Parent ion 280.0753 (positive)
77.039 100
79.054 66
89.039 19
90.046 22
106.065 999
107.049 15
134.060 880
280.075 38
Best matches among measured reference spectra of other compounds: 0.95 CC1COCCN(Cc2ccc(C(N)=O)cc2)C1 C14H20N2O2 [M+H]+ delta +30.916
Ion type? [M+H]+
What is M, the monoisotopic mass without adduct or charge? 279.0678
Candidate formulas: C12H13N3O3S (+0.9 ppm), C15H9F4N (+3.3 ppm), C10H12F3N3OS (+9.7 ppm); 40 CHNOPSFCl formulas within 10 ppm
Molecular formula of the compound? C12H13N3O3S
Looking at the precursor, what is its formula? C12H14N3O3S+
Characteristic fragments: 77.039 = phenyl
Resolved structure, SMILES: CS(=O)(=O)c1nccn1Cc1ccc(C(N)=O)cc1
Instrument: Bruker timsTOF Pro 2
Energy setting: stepped 20/40/60 eV
Collision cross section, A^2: 162.8
